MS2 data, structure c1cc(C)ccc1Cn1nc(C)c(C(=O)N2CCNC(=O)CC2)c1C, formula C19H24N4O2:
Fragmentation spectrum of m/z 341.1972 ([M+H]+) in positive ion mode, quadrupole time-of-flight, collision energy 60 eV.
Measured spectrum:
Big peaks [above 30% of base peak]: m/z 105.0706 [C8H9+]
Mid-size peaks [5-30%]: m/z 77.0389 [C6H5+]	79.0545 [C6H7+]	103.0549 [C8H7+]
Small peaks [below 5%]: m/z 123.0564 [C6H7N2O+]
